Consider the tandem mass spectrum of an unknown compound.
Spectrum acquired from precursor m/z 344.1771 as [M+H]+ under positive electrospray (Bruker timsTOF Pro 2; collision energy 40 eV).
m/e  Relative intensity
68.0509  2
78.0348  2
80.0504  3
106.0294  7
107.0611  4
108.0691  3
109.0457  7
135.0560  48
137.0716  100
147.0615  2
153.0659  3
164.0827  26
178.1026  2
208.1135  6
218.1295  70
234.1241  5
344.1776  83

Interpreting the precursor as [M+H]+ gives M = 344.1771 - 1.0073, i.e. 343.1698 Da.
42 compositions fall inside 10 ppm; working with C19H22FN3O2 (+0.6 ppm; RDBE 10).
Subformula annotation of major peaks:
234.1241 C12H16N3O2+, loss of C7H7F
208.1135 C12H15FNO+, loss of C7H8N2O
109.0457 C7H6F+, loss of C12H17N3O2; fluorobenzyl
Answer: C19H22FN3O2, CNc1ccc(C(=O)N2CCC(CO)(Cc3ccc(F)cc3)C2)cn1
